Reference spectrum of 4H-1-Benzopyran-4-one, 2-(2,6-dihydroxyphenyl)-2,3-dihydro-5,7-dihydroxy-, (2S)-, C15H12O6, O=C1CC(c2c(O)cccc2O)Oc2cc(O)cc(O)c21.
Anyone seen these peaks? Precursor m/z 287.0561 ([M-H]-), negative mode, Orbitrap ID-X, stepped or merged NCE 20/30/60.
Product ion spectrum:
m/z	интенсивность
41.003	3
57.034	38
65.003	2
67.019	5
83.014	4
91.055	3
125.024	100
133.029	6
135.045	7
161.024	25
287.055	14
